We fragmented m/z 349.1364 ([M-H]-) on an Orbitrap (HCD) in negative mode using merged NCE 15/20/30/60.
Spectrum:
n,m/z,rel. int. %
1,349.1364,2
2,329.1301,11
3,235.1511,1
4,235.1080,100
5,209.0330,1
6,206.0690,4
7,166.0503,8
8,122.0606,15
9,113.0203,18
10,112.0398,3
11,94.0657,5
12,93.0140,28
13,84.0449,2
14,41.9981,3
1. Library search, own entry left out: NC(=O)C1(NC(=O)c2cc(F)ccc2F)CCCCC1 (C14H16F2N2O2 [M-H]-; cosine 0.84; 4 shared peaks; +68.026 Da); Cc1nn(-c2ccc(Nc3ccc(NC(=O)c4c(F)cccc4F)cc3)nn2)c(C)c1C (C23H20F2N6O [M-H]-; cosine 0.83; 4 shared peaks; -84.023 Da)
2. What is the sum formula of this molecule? C18H20F2N2O3
3. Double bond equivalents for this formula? 9
4. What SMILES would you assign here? CCc1cc(C(=O)NC(CC)C(O)c2c(F)cccc2F)cc(=O)[nH]1
